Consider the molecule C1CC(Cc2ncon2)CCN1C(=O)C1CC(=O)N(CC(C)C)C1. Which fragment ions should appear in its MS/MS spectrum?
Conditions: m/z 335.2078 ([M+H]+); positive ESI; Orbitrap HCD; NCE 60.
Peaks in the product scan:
41.038 46 C3H5+
44.049 100 C2H6N+
57.070 786 C4H9+
79.054 21 C6H7+
81.070 35 C6H9+
82.065 44 C5H8N+
84.044 62 C4H6NO+
86.096 999 C5H12N+
96.080 26 C6H10N+
106.065 25 C7H8N+
123.091 47 C7H11N2+
168.113 98 C8H14N3O+
222.124 53 C11H16N3O2+
250.119 40 C12H16N3O3+
